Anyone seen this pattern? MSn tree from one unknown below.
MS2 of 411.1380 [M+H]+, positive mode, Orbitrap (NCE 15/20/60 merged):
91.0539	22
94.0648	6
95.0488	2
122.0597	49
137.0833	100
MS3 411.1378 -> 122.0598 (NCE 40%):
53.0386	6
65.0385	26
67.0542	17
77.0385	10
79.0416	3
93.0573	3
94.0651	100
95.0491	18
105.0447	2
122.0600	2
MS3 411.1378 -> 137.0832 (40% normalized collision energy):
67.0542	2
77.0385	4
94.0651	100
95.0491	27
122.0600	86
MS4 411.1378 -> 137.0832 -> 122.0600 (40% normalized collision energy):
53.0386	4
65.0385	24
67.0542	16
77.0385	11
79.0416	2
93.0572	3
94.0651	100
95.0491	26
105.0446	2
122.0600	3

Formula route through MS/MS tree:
C22H23N2O4S+ -(C15H15NO3S)-> C7H8NO+
C22H23N2O4S+ -(C14H12NO3S)-> C8H11NO+ -(CH3)-> C7H8NO+
formula	C22H22N2O4S
smiles	COc1ccccc1N(C)S(=O)(=O)c1ccc(C(=O)NCc2ccccc2)cc1
